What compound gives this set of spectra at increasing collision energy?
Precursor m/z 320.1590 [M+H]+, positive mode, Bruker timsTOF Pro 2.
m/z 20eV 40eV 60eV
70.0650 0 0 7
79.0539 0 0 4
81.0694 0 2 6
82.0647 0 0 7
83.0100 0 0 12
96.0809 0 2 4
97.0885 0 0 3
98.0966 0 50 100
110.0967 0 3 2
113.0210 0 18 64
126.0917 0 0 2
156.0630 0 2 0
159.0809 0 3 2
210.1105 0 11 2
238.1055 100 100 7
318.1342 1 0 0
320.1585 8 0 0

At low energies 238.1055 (C10H15F3NO2+) dominates the spectrum; 98.0966 (C6H12N+) does so at high energies.
1. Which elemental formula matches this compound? C14H20F3N3O2
2. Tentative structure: Cc1cnn(CC2CCCCN2C(=O)COCC(F)(F)F)c1
